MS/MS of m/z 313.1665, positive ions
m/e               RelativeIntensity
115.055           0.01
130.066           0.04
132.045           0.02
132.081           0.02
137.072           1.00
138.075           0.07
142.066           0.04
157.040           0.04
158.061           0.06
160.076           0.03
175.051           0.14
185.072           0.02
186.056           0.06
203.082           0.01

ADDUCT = [M+H]+
NEUTRAL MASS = 312.1586
FORMULA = C17H20N4O2
PRECURSOR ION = C17H21N4O2+
FRAGMENTS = 186.056 C11H8NO2+, 175.051 C9H7N2O2+, 160.076 C10H10NO+, 158.061 C10H8NO+, 157.040 C9H5N2O+, 142.066 C10H8N+, 137.072 C7H9N2O+, 130.066 C9H8N+
SMILES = Cc1nn(C)c(C)c1C(=O)N1CCCc2c(C(N)=O)cccc21
INSTRUMENT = Bruker timsTOF Pro 2
COLLISION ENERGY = 40 eV
CCS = 175.1
